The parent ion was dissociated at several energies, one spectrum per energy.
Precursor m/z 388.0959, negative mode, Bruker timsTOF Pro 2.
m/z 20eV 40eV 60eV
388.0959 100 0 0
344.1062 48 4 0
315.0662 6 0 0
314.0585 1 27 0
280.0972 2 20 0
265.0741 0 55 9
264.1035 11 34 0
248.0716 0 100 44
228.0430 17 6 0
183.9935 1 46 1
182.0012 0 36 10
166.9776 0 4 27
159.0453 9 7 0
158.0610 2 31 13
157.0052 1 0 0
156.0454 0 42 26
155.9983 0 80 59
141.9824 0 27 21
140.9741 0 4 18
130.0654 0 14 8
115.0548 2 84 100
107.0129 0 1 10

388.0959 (C20H19ClNO5-) dominates at low energy and 115.0548 (C9H7-) at high energy.
adduct: [M-H]-
formula: C20H20ClNO5
smiles: CCOc1c(Cl)cc(C(=O)NC2(C(=O)O)Cc3ccccc3C2)cc1OC
